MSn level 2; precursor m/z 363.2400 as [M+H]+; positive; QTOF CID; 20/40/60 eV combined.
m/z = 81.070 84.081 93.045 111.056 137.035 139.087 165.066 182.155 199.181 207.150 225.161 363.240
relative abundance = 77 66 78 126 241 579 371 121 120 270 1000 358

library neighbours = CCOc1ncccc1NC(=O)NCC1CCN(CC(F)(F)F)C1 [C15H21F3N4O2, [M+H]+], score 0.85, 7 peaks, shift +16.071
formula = C19H30N4O3
fragments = 225.161 C12H21N2O2+, 165.066 C8H9N2O2+, 139.087 C7H11N2O+
diagnostic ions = 84.081 = tetrahydropyridinium (piperidine type)
smiles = CCn1cccc(NC(=O)NC2CCN(C3CCCCC3O)CC2)c1=O
